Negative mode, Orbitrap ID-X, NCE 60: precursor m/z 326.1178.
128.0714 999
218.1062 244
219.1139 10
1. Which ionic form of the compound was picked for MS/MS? [M-H]-
2. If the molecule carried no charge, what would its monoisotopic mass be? 327.1253
3. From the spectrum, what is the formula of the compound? C14H21N3O4S
4. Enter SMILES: CN(C)S(=O)(=O)Nc1cccc(OC(=O)N2CCCCC2)c1
